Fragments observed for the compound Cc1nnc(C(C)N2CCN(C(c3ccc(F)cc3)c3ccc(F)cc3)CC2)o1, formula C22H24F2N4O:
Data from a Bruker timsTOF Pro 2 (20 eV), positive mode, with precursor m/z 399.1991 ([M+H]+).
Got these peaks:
strong (>30%): 203.068 [C13H9F2+]
medium (5-30%): 113.108 [C6H13N2+] 315.167 [C19H21F2N2+]
weak (<5%): 399.199 [C22H25F2N4O+]
Collision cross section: 192.8
